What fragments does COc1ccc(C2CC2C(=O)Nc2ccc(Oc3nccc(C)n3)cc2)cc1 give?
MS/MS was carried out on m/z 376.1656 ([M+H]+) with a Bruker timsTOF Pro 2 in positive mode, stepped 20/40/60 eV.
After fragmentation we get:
91.055 5
115.055 5
130.066 6
132.059 7
142.042 4
147.081 10
157.067 7
158.072 5
159.092 5
160.053 26
175.076 15
202.098 10
225.104 5
268.109 10
376.167 100
Collision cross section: 211.0
